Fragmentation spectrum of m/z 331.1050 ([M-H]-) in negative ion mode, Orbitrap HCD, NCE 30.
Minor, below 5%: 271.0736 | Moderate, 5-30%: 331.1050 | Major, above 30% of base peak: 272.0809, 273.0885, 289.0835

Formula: C16H12N8O
Smiles: Cc1nc2ccc(-n3c(-c4nonc4N)nc4cnccc43)cc2[nH]1
